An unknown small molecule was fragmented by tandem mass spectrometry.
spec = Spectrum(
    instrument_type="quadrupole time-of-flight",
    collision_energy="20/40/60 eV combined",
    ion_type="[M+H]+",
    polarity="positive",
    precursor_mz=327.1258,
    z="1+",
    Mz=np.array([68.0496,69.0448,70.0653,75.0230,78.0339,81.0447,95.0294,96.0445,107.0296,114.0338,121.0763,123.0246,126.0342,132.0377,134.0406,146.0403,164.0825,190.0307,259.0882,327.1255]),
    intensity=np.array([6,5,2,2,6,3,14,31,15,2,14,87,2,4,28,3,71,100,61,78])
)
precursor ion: C17H16FN4O2+
formula: C17H15FN4O2
rdbe: 12
smiles: O=C(c1cc(-c2ccccc2F)on1)N1CCC(n2cccn2)C1
name: 5-(2-fluorophenyl)-3-[3-(1H-pyrazol-1-yl)pyrrolidine-1-carbonyl]-1,2-oxazole
